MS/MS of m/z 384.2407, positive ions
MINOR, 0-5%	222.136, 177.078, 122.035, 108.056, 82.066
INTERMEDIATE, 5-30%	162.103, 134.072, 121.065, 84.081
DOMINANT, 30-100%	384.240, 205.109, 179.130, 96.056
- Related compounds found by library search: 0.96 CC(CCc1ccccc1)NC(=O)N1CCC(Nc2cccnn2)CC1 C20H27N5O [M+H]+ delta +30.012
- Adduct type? [M+H]+
- Formula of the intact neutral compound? C21H29N5O2
- Precursor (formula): C21H30N5O2+
- Any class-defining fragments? 121.065 = methoxybenzyl, 84.081 = tetrahydropyridinium (piperidine type)
- Translate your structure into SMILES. COc1ccc(CCC(C)NC(=O)N2CCC(Nc3cccnn3)CC2)cc1
- Which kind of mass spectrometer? Bruker timsTOF Pro 2
- CE: stepped 20/40/60 eV
- CCS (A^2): 187.4
